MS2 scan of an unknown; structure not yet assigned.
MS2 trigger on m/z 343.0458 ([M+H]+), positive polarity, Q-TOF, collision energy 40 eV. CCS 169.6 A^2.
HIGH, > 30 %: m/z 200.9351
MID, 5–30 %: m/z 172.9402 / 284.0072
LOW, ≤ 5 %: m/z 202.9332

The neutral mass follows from [M+H]+ as 343.0458 - 1.0073 = 342.0385 Da.
Allowing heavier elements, C14H16BrFN2O2 fits at +1.8 ppm (RDBE 7).
What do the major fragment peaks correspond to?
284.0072 C12H12BrFNO+, loss of C2H5NO
200.9351 C7H3BrFO+, loss of C7H14N2O
172.9402 C6H3BrF+, loss of C8H14N2O2
Fragment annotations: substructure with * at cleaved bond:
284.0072 *C1CCCN(C(=O)c2cc(F)cc(Br)c2)C1
200.9351 *C(=O)c1cc(F)cc(Br)c1
172.9402 *c1cc(F)cc(Br)c1
The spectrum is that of 1-(3-bromo-5-fluorobenzoyl)-N-methylpiperidine-3-carboxamide, C14H16BrFN2O2, SMILES CNC(=O)C1CCCN(C(=O)c2cc(F)cc(Br)c2)C1.
